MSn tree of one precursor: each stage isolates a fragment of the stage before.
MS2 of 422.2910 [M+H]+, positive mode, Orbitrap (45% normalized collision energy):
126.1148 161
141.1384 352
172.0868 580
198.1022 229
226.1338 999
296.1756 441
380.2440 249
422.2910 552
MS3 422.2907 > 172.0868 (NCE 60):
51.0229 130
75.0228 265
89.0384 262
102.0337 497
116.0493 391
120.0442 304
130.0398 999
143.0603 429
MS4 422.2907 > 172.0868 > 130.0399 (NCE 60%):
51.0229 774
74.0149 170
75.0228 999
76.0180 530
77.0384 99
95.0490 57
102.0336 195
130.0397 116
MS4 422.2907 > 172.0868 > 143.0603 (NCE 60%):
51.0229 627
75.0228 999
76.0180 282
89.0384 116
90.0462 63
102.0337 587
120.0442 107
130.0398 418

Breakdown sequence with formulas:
C25H36N5O+ -(C15H26N2O)-> C10H10N3+ -(C3H6)-> C7H4N3+
C25H36N5O+ -(C15H26N2O)-> C10H10N3+ -(CH3N)-> C9H7N2+
FORMULA: C25H35N5O
SMILES: Cc1nnc(N2CCC(OCC#CCN3CCN(C(C)C)CC3)CC2)c2ccccc12
